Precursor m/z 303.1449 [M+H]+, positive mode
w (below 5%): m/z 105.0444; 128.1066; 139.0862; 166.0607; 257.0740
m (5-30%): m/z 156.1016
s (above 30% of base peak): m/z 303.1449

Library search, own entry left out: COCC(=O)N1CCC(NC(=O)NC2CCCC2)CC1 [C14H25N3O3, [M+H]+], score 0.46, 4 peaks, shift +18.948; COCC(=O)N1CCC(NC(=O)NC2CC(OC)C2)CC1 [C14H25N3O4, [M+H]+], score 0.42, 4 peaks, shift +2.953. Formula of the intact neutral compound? C15H18N4O3. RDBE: 9. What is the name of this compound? 2-METHOXY-1-{2-[3-(PYRIDIN-3-YL)-1,2,4-OXADIAZOL-5-YL]PIPERIDIN-1-YL}ETHAN-1-ONE. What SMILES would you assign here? C1CCN(C(=O)COC)C(c2nc(-c3cccnc3)no2)C1. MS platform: Orbitrap ID-X. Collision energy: 20% (normalized).
